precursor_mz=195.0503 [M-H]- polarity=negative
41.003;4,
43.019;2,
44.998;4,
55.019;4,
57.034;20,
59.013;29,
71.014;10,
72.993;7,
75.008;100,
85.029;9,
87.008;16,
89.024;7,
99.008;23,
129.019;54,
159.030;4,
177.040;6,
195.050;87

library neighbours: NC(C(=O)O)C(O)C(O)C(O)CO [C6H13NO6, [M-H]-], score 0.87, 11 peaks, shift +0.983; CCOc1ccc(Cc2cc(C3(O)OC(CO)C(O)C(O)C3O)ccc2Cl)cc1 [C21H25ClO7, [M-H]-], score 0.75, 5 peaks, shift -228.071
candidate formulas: C5H7F3N4O (+1.9 ppm), C7H13FO3S (+3.2 ppm), C6H12O7 (-3.7 ppm); 4 CHNOPSFCl formulas within 5 ppm
formula: C6H12O7
diagnostic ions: 59.013 = acetate or sugar cross-ring ion
np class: Carbohydrates > Saccharides
smiles: O=C(O)C(O)C(O)C(O)C(O)CO
name: gluconic acid
reported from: Escherichia coli, Arabidopsis thaliana, Vicia faba, Penicillium expansum and others
instrument: Orbitrap ID-X, MSn scans merged into one pseudo-MS2
collision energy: stepped or merged NCE 20/30/40/60
